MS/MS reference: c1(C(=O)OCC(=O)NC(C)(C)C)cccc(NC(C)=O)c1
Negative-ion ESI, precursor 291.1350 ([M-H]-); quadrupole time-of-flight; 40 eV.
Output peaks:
[
90.035: 3
92.051: 12
118.029: 2
133.053: 18
134.061: 100
136.041: 2
178.051: 11
]
CCS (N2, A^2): 170.2
